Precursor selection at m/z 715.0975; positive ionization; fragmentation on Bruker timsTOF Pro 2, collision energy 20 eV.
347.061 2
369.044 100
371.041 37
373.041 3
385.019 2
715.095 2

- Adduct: [2M+Na]+
- Mass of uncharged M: 346.0543
- Write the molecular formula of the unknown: C17H15ClN2O2S
